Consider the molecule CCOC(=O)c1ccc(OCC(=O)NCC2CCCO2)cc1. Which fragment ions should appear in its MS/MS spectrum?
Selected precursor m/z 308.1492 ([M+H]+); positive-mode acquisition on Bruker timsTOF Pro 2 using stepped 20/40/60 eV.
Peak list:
85.0652,"511" C5H9O+|103.0182,"332" C7H3O+
121.0289,"309" C7H5O2+|179.0704,"299" C10H11O3+
224.0920,"259" C11H14NO4+|262.1076,"999" C14H16NO4+
290.1388,"252" C16H20NO4+|308.1498,"872" C16H22NO5+
